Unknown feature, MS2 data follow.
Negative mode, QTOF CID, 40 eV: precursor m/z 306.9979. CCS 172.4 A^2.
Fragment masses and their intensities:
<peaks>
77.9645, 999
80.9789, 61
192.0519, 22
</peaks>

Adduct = [M-H]-
Precursor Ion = C10H12ClN2O3S2-
Formula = C10H13ClN2O3S2
Rdbe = 5
Smiles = O=S(N)(=O)c1sc(Cl)cc1C(=O)N(C)CC1CC1
